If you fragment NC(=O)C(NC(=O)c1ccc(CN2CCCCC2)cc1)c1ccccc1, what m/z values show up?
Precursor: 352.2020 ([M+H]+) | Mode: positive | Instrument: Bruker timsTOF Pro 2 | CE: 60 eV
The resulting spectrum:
Minor, 0-5% | 84.081 [C5H10N+],145.029 [C9H5O2+],165.071,166.078,167.083
Intermediate, 5-30% | 89.039 [C7H5+],104.050 [C7H6N+],106.066 [C7H8N+],178.079,179.086,194.097 [C14H12N+],195.104 [C14H13N+],204.081 [C15H10N+],206.098 [C15H12N+]
Dominant, 30-100% | 90.047 [C7H6+],91.054 [C7H7+],118.042
Collision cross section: 198.7
